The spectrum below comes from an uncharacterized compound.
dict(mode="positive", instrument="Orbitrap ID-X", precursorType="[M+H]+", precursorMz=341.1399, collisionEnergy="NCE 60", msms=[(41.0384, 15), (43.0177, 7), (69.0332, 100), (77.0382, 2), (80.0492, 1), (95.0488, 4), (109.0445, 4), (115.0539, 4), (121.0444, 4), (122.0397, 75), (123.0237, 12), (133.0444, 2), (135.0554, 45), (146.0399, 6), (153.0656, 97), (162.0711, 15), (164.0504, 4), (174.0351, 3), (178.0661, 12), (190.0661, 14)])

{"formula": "C18H17FN4O2", "smiles": "O=C(NCCc1coc(-c2ccc(F)cc2)n1)c1n[nH]c2c1CCC2"}
